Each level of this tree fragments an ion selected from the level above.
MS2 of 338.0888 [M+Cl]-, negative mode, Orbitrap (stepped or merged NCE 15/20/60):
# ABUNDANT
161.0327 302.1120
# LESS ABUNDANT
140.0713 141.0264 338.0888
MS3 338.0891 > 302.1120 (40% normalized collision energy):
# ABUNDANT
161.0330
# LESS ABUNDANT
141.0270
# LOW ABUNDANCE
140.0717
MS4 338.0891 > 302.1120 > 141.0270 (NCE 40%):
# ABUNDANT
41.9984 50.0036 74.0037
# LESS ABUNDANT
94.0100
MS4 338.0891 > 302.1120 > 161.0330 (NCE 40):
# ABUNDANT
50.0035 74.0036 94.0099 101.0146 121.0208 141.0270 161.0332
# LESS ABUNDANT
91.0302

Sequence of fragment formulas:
C13H16ClF3N3O2- -(ClH)-> C13H15F3N3O2- -(C7H12FNO2)-> C6H3F2N2-
C13H16ClF3N3O2- -(ClH)-> C13H15F3N3O2- -(C7H11NO2)-> C6H4F3N2-
1. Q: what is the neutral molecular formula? C13H16F3N3O2
2. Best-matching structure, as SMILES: O=C(Nc1ccc(C(F)(F)F)nc1)NC1(CO)CCCC1
